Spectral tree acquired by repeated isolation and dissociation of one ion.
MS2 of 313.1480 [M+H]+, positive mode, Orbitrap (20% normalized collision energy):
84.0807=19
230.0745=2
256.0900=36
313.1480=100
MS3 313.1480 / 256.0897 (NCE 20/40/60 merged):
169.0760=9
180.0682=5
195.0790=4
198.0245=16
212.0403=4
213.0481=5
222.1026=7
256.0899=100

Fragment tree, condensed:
C17H21N4S+, minus C3H7N gives C14H14N3S+
1. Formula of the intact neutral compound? C17H20N4S
2. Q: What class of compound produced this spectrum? Benzodiazepines
3. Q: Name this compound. olanzapine
4. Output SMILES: Cc1cc2c(s1)Nc1ccccc1N=C2N1CCN(C)CC1
